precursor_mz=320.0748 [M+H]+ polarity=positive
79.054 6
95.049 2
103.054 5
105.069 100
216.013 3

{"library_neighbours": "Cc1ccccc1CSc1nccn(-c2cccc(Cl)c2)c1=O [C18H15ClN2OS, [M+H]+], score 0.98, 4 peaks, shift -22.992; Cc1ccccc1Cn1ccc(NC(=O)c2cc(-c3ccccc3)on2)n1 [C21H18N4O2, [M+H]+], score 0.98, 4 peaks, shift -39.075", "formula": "C15H18BrN3", "smiles": "CC(c1ccccc1)N1CC(Cn2cc(Br)cn2)C1", "name": "4-bromo-1-{[1-(1-phenylethyl)azetidin-3-yl]methyl}-1H-pyrazole", "instrument": "Orbitrap ID-X", "collision_energy": "NCE 60%"}
